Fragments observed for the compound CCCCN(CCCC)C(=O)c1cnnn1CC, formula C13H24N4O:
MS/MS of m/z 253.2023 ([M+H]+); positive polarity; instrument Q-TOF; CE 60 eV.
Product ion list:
68.0500 -> I=23;
69.0449 -> I=18;
79.0549 -> I=24;
80.0500 -> I=100;
81.0461 -> I=23;
81.0574 -> I=65;
82.0650 -> I=20;
83.0602 -> I=15;
83.0716 -> I=18;
85.0768 -> I=20;
96.0206 -> I=32;
111.0553 -> I=33
